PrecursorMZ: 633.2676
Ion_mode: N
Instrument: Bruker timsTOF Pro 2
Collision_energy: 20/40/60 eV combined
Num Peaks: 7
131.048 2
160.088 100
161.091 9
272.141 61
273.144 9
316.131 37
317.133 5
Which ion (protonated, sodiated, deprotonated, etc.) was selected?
[2M-H]-
Which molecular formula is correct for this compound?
C16H19N3O4
What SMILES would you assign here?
CCn1ncc2ccc(NC(=O)C3(C(=O)O)CCOCC3)cc21
